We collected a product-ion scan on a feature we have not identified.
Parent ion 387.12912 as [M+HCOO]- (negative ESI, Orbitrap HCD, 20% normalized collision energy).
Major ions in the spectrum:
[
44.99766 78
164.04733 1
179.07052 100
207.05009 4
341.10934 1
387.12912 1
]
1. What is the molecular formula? C16H22O8
2. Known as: Praeroside
3. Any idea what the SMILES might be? CCC(=O)c1ccc(OC2OC(CO)C(O)C(O)C2O)c(OC)c1
